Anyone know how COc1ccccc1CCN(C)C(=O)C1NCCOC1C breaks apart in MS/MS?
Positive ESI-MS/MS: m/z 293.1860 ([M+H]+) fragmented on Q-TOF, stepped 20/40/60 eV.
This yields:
mz,intensity,formula
72.0817,24,C4H10N+
77.0395,39,C6H5+
79.0552,54,C6H7+
80.0513,24,C5H6N+
82.0662,71,C5H8N+
100.0766,934,C5H10NO+
103.0551,66,C8H7+
105.0708,208,C8H9+
120.0583,30,C8H8O+
135.0813,708,C9H11O+
166.1234,999,C10H16NO+
293.1870,490,C16H25N2O3+
